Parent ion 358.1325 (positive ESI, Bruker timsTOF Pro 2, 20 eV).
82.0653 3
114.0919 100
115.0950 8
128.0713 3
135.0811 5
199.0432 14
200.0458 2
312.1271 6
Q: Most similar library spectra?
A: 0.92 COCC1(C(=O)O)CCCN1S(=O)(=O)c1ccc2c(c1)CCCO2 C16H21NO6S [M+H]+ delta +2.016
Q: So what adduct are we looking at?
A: [M+H]+
Q: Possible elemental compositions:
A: C12H20ClN9S (+0.4 ppm), C16H23NO6S (+1.7 ppm), C12H22F2N3O5P (-3.6 ppm), C13H19N5O7 (-9.0 ppm), C9H15F4N9O2 (-9.1 ppm); 73 CHNOPSFCl formulas within 10 ppm
Q: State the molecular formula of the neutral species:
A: C16H23NO6S
Q: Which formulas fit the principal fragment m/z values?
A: 312.1271 C15H22NO4S+, 199.0432 C9H11O3S+, 135.0811 C9H11O+, 114.0919 C6H12NO+
Q: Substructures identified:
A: carboxylic acid, methoxy, sulfonamide, benzene ring, pyrrolidine
Q: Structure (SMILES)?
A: COCC1(C(=O)O)CCCN1S(=O)(=O)c1ccc(OC)c(C)c1C
